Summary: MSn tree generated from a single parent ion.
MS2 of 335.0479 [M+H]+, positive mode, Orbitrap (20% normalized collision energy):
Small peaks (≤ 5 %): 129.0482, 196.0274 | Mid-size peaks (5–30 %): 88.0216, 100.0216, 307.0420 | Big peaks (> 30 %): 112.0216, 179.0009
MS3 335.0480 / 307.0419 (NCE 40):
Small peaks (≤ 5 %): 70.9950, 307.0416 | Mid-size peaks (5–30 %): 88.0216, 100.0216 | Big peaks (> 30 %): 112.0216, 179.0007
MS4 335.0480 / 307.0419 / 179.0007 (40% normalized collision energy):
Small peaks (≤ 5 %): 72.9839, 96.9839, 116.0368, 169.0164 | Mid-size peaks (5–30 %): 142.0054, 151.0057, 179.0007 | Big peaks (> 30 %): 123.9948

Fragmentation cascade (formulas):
C13H12ClN6OS+, minus N2 gives C13H12ClN4OS+
{"formula": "C13H11ClN6OS", "smiles": "Cc1ncc(CNC(=O)c2ccc(-n3cnnn3)cc2Cl)s1"}
